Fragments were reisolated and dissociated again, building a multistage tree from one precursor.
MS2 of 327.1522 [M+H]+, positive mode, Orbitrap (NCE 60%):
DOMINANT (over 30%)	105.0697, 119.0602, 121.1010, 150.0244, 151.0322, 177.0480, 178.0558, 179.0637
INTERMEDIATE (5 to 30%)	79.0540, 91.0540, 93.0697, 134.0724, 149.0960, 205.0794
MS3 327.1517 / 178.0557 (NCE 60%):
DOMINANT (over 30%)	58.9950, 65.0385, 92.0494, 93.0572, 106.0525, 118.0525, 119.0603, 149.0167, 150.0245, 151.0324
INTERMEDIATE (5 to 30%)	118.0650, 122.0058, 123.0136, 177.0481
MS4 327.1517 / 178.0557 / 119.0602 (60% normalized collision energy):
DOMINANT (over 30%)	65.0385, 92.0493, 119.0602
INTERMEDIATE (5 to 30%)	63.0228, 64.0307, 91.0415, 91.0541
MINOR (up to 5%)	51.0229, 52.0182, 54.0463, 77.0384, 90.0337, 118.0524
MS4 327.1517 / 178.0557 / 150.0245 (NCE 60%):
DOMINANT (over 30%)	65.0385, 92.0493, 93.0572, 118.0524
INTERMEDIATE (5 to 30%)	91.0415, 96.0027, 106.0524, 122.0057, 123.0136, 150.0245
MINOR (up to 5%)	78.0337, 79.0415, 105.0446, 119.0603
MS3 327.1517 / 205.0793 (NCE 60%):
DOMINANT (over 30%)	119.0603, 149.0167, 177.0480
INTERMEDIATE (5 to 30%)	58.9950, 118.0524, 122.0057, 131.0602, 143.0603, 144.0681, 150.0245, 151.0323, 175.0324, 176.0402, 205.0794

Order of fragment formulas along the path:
C19H23N2OS+, minus C10H13O gives C9H10N2S+, minus C2H3S gives C7H7N2+
C19H23N2OS+, minus C10H13O gives C9H10N2S+, minus C2H4 gives C7H6N2S+
C19H23N2OS+, minus C8H10O gives C11H13N2S+
formula: C19H22N2OS
smiles: c1cc(OCCSc2nc3ccccc3n2CC)cc(C)c1C
